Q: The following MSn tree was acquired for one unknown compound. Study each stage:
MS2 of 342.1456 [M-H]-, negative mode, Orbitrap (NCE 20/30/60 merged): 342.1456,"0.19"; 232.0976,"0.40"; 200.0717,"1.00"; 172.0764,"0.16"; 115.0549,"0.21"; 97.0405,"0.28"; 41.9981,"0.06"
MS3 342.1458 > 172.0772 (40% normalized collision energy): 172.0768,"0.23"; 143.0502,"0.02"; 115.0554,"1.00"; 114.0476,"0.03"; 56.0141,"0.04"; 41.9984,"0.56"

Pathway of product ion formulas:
C18H20N3O4- -(C7H10N2O3)-> C11H10NO-
formula: C18H21N3O4
smiles: COC(=O)C(Cc1c[nH]n(C)c1=O)NC(=O)C1Cc2ccccc2C1
